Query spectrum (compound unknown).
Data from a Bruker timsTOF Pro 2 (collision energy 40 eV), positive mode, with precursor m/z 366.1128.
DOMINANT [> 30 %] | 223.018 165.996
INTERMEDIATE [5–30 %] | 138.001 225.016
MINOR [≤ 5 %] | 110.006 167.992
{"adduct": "[M+H]+", "formula": "C16H19N3O5S", "smiles": "COC(=O)C1CCN(C(=O)c2cc3c(=O)n(C)c(=O)n(C)c3s2)CC1"}
